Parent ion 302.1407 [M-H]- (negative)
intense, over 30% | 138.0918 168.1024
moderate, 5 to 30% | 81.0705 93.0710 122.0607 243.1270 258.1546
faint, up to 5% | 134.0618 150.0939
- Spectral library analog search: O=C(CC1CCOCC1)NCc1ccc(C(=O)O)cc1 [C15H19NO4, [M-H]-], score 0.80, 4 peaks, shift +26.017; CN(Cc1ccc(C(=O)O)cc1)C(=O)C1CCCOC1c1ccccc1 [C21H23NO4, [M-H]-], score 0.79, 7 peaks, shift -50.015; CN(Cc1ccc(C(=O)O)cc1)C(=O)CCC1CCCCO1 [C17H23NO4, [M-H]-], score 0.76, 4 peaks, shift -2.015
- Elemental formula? C17H21NO4
- Fragment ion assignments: 168.1024 C9H14NO2-; 138.0918 C8H12NO-; 93.0710 C7H9-
- Connectivity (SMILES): CN(Cc1ccc(C(=O)O)cc1)C(=O)C1CC12CCOCC2
- MS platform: Bruker timsTOF Pro 2
- CE: 40 eV
- CCS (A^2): 197.2
